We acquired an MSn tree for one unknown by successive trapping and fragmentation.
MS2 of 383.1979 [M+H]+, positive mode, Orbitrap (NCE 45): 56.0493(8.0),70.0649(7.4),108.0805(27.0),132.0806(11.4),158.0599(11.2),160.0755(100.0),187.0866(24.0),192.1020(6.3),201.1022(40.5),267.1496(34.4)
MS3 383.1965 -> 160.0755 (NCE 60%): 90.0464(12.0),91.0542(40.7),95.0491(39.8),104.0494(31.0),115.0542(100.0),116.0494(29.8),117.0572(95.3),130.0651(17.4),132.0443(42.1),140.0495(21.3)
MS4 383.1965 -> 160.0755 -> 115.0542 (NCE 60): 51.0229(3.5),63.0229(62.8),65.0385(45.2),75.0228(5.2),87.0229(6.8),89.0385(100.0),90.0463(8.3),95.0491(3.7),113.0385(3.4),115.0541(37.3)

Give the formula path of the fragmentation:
C22H27N2O4+ -(C12H17NO3)-> C10H10NO+ -(CH3NO)-> C9H7+
{"formula": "C22H26N2O4", "np_class": "Alkaloids / Tryptophan alkaloids / Simple oxindole alkaloids", "smiles": "C=CC1CN2CCC3(C(=O)Nc4ccccc43)C2CC1C(=COC)C(=O)OC", "main_genus": "Uncaria"}
